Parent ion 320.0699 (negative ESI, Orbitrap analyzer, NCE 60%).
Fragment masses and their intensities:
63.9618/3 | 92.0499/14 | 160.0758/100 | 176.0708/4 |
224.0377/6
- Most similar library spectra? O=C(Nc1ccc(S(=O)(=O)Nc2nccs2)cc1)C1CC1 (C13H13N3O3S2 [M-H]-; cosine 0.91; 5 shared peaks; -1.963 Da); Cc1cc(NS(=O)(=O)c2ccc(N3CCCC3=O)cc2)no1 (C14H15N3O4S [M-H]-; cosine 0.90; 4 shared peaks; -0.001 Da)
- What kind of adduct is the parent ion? [M-H]-
- Molecular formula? C14H15N3O4S
- Single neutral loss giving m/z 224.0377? C4H4N2O
- Connectivity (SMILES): Cc1cc(NS(=O)(=O)c2ccc(NC(=O)C3CC3)cc2)no1
